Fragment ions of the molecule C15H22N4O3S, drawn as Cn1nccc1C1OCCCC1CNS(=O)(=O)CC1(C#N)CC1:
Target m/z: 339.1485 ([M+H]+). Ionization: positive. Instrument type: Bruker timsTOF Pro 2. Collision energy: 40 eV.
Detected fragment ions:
179.1185[8] C10H15N2O+; 173.0392[4]; 167.1185[100] C9H15N2O+; 165.1028[6] C9H13N2O+; 161.1087[2] C10H13N2+; 149.1084[8] C9H13N2+; 135.0923[4] C8H11N2+; 134.0846[2] C8H10N2+; 133.0762[3] C8H9N2+; 121.0769[7] C7H9N2+; 110.0748[2]; 109.0781[19]; 108.0810[2]; 97.0665[15] C6H9O+; 95.0613[13] C5H7N2+; 94.0659[2] C6H8N+; 85.0664[2] C5H9O+; 83.0612[3] C4H7N2+; 80.0509[10] C5H6N+.
Ion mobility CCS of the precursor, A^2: 172.6
